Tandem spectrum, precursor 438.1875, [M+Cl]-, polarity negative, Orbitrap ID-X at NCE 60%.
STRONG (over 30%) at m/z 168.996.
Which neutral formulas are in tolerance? C14H35FN5O3PS (-0.3 ppm), C21H27F2N5O (-0.7 ppm), C24H26FN5 (+2.2 ppm), C12H30FN7O7 (-2.4 ppm); 30 CHNOPSFCl formulas within 5 ppm. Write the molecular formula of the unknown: C21H27F2N5O. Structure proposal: CCNc1cc(N2CCCC(CCC(=O)NCc3cc(F)cc(F)c3)C2)ncn1.
